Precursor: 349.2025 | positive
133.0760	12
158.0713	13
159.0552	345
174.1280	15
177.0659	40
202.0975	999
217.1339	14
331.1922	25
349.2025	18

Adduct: [M+H]+
Neutral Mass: 348.1950
Formula: C21H24N4O
Groups: amide; secondary amine; benzene ring; pyridine; piperazine; imidazole
Smiles: CCc1ccc(C2CNCCN2C(=O)c2nc(C)n3ccccc23)cc1
Instrument: Orbitrap ID-X
Collision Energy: 30% (normalized)
